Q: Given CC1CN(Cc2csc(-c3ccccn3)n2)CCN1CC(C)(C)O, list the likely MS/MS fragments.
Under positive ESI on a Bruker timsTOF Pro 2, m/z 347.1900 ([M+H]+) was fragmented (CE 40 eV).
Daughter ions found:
ProductMz	I(rel) (%)
175.0333	100
111.0924	17
154.1472	9
177.0327	7
113.1081	7
105.0453	7
70.9953	5
98.0971	4
97.0769	4
347.1897	2
112.1128	2
98.0839	2
